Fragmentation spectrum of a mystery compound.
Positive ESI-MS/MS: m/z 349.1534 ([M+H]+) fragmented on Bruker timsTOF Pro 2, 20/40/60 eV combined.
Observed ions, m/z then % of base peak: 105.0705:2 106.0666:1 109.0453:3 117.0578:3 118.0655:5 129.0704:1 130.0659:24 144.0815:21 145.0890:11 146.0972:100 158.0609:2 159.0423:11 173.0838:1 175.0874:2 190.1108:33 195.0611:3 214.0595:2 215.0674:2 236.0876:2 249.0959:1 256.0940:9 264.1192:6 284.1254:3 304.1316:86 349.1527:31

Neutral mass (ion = [M+H]+): 349.1534 - 1.0073 = 348.1461 Da.
Neutral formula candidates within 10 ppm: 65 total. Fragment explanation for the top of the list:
C19H19F3N2O +3.4 ppm, 97%
C17H16N8O +4.1 ppm, 90%
C9H26ClN6O4P +5.6 ppm, 85%
Unlike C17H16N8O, C19H19F3N2O can explain m/z 109.0453, namely as C7H6F+.
Top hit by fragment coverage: C19H19F3N2O [+3.4 ppm, RDBE 10]
How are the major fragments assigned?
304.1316 C18H17F3N+, loss of formamide (or NH3 + CO) (CH3NO)
256.0940 C13H13F3NO+, loss of C6H7N
190.1108 C11H14N2O+, loss of C8H6F3
159.0423 C8H6F3+, loss of C11H14N2O
145.0890 C10H11N+, loss of C9H9F3NO
118.0655 C8H8N+, loss of C11H12F3NO
109.0453 C7H6F+, loss of C12H14F2N2O
Hence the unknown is NC(=O)C1CC(C)N(Cc2ccccc2C(F)(F)F)c2ccccc21, corresponding to C19H19F3N2O.
